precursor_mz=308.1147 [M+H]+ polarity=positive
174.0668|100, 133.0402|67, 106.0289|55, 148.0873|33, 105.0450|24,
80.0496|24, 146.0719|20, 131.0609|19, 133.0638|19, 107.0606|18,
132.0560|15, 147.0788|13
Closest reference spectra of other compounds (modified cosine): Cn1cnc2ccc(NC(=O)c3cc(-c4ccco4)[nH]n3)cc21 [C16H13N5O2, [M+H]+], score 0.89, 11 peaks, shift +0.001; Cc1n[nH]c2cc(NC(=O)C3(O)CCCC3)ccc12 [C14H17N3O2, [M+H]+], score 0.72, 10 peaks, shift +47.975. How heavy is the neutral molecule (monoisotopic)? 307.1069. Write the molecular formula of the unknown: C16H13N5O2. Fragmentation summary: 174.0668 C9H8N3O+, 148.0873 C8H10N3+, 146.0719 C8H8N3+, 133.0402 C7H5N2O+, 105.0450 C6H5N2+. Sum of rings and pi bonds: 13. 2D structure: c1coc(-c2cc(C(=O)Nc3ccc4c(c3)ncn4C)n[nH]2)c1. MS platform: Bruker timsTOF Pro 2. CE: 60 eV. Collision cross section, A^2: 177.1.
